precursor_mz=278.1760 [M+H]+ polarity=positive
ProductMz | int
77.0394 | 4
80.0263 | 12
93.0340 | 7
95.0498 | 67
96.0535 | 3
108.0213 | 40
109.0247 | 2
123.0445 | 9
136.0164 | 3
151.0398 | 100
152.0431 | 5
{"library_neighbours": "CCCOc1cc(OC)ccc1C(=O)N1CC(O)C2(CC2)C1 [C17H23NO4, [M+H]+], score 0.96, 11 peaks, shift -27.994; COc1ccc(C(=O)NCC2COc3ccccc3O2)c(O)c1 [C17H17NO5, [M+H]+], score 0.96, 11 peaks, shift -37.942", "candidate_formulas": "C13H24FNO4 (-0.8 ppm), C16H23NO3 (+3.4 ppm), C14H20FN5 (-5.6 ppm); 10 CHNOPSFCl formulas within 10 ppm", "formula": "C16H23NO3", "groups": "amide, methoxy, benzene ring", "smiles": "COc1ccc(C(=O)NCC2CC2)c(OCC(C)C)c1", "instrument": "Bruker timsTOF Pro 2", "collision_energy": "60 eV", "ccs": "169.1"}
